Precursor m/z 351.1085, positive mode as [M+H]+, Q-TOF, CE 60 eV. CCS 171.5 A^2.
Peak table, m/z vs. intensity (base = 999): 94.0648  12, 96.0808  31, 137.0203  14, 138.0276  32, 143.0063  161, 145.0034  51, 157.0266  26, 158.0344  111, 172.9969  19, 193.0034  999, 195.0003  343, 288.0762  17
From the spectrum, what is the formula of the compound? C15H18ClF3N2O2
Annotated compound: 2-(1-{[2-chloro-5-(trifluoromethyl)phenyl]methyl}-3-hydroxypiperidin-3-yl)acetamide
Q: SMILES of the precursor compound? NC(=O)CC1(O)CCCN(Cc2cc(C(F)(F)F)ccc2Cl)C1
